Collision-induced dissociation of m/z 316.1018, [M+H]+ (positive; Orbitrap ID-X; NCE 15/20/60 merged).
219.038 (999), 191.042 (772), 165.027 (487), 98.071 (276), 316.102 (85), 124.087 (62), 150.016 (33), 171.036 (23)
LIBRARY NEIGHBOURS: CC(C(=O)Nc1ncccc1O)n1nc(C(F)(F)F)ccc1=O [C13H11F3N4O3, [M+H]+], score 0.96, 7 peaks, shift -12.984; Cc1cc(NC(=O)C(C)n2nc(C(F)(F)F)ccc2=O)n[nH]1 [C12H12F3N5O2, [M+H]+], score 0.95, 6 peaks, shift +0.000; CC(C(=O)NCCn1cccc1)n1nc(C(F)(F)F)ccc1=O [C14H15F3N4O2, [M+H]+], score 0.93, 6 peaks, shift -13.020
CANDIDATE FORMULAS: C12H12F3N5O2 (+0.7 ppm), C16H20Cl2FN (-3.7 ppm), C9H14ClN9O2 (-4.4 ppm); 24 CHNOPSFCl formulas within 5 ppm
FORMULA: C12H12F3N5O2
FRAGMENTS: 219.038 C8H6F3N2O2+; 191.042 C7H6F3N2O+; 165.027 C5H4F3N2O+
SMILES: CC(C(=O)Nc1cnn(C)c1)n1nc(C(F)(F)F)ccc1=O
